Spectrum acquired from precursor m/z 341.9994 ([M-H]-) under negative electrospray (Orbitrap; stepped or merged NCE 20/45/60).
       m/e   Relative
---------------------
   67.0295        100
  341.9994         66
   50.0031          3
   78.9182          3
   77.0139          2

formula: C14H10BrN5O
diagnostic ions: 78.9182 = bromide
smiles: O=C(Nc1cccc(Br)c1)c1ccc(-n2ccnc2)nn1
